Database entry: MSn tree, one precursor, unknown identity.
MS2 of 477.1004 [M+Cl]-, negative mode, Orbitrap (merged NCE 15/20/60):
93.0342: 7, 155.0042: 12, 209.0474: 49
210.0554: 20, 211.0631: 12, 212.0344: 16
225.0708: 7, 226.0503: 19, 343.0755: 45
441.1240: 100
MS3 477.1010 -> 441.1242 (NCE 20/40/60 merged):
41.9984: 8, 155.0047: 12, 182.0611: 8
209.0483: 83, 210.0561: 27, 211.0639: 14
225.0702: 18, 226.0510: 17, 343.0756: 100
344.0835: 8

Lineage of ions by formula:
C21H22ClN4O5S- -(ClH)-> C21H21N4O5S-
1. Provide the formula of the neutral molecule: C21H22N4O5S
2. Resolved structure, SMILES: Cc1nc(COc2ccc(C(=O)Nc3ccc(S(=O)(=O)N(C)C4CC4)cc3)cc2)no1
